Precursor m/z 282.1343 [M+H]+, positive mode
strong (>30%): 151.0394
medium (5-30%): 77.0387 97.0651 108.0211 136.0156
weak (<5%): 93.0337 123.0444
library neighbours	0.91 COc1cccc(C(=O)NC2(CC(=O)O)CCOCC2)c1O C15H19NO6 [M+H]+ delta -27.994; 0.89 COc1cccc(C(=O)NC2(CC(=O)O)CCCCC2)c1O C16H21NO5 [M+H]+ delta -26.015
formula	C14H19NO5
precursor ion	C14H20NO5+
smiles	C1(O)(CNC(=O)c2cccc(OC)c2O)CCOC1C
instrument	Bruker timsTOF Pro 2
collision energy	40 eV
ccs	161.6
